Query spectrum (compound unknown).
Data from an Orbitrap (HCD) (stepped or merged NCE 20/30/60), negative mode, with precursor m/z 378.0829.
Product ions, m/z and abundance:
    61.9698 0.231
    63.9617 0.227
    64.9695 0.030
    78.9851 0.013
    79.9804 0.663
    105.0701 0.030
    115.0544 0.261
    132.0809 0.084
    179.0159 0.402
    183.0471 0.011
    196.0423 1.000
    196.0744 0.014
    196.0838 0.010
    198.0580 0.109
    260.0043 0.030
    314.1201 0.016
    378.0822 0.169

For [M-H]- the neutral molecule weighs 378.0829 + 1.0073 = 379.0902.
Searched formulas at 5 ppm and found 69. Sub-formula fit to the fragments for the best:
C12H22N5O3PS2 0.0 ppm, 99%
C11H18FN7O3S2 +1.4 ppm, 99%
C18H21NO4S2 -2.7 ppm, 99%
Parsimony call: C18H21NO4S2 (-2.7 ppm, RDBE 9) beats C12H22N5O3PS2, which covers the fragments equally but needs more heteroatom kinds.
MS2 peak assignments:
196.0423 C9H10NO2S-, loss of C9H10O2S
179.0159 C9H7O2S-, loss of C9H13NO2S
115.0544 C9H7-, loss of C9H13NO4S2
79.9804 H2NO2S-, loss of C18H18O2S
61.9698 NOS-, loss of C18H20O3S
For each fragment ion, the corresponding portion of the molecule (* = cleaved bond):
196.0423 *NC1CS(=O)(=O)Cc2ccccc21
179.0159 *C1CS(=O)(=O)Cc2ccccc21
79.9804 *NS(*)(=O)=O
Compound: Cc1ccc(CCS(=O)(=O)NC2CS(=O)(=O)Cc3ccccc32)cc1; Formula: C18H21NO4S2
Remember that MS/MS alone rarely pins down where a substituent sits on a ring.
